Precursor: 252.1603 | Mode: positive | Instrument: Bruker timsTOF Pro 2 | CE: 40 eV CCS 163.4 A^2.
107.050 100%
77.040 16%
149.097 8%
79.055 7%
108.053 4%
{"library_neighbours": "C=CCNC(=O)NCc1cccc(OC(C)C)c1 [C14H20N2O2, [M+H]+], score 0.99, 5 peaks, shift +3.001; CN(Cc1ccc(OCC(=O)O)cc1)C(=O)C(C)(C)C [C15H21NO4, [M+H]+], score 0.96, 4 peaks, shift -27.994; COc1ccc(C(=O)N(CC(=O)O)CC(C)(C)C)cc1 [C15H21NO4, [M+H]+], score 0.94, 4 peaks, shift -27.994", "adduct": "[M+H]+", "candidate_formulas": "C14H21NO3 (+3.5 ppm), C12H18FN5 (-6.4 ppm), C8H22N5O2P (+7.6 ppm); 9 CHNOPSFCl formulas within 10 ppm", "formula": "C14H21NO3", "smiles": "CC(C)Oc1cccc(CN(C)C(C)C(=O)O)c1"}
